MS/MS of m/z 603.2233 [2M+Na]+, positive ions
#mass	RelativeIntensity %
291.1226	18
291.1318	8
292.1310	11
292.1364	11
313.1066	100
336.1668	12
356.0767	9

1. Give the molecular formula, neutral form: C17H14N4O
2. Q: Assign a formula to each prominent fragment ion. 313.1066 C17H14N4NaO+
3. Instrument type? Bruker timsTOF Pro 2
4. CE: 40 eV
5. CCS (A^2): 283.7
